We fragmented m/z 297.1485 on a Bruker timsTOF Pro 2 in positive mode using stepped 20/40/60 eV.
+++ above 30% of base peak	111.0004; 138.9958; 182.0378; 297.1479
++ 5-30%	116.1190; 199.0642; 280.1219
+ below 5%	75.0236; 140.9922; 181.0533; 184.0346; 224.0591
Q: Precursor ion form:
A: [M+H]+
Q: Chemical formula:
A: C14H21ClN4O
Q: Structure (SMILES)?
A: CC(C)CNC(N)=NCCNC(=O)c1ccc(Cl)cc1
